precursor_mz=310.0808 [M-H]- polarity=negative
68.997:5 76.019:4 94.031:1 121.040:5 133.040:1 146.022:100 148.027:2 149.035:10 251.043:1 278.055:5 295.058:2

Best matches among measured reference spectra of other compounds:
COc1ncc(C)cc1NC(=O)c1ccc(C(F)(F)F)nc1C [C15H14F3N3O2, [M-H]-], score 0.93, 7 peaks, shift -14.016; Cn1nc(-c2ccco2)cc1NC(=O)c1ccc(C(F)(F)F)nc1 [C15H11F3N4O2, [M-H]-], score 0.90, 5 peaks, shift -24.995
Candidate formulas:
C14H12F3N3O2 (-0.3 ppm), C9H10FN9O3 (-3.2 ppm), C17H11F2N3O (+3.4 ppm), C10H8F3N9 (+8.4 ppm), C9H18F4NO4P (-9.3 ppm); 52 CHNOPSFCl formulas within 10 ppm
Based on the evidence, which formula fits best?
C14H12F3N3O2
Connectivity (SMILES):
c1(OC)ncc(C)cc1NC(=O)c1ccc(C(F)(F)F)nc1
Which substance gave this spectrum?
N-(2-methoxy-5-methylpyridin-3-yl)-6-(trifluoromethyl)pyridine-3-carboxamide
Instrument:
Bruker timsTOF Pro 2
Which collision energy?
40 eV
Collision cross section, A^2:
169.4
